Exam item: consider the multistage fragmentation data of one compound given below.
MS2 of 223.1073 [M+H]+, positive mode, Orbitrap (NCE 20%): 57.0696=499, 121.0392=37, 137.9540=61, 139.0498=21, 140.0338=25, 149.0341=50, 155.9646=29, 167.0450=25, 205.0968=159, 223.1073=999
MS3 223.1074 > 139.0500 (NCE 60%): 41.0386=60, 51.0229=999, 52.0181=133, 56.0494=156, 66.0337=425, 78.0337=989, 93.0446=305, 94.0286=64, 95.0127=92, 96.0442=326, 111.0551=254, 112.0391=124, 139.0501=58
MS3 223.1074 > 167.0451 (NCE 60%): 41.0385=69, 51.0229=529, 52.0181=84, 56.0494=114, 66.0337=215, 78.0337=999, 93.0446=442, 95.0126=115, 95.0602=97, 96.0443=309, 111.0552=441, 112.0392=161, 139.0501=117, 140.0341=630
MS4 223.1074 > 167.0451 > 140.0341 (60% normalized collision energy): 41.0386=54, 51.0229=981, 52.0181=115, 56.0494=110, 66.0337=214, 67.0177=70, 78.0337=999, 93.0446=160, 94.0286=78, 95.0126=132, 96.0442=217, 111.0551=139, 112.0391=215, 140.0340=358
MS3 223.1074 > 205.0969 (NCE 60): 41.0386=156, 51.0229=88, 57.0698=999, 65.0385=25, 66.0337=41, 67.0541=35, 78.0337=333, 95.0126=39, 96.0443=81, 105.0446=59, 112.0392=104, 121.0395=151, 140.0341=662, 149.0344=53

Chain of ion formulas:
C11H15N2O3+ -(C5H8O)-> C6H7N2O2+
C11H15N2O3+ -(C4H8)-> C7H7N2O3+ -(CHN)-> C6H6NO3+
C11H15N2O3+ -(H2O)-> C11H13N2O2+
{"formula": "C11H14N2O3", "smiles": "CC(C)(C)C(=O)Nc1ccc(C(=O)O)cn1"}
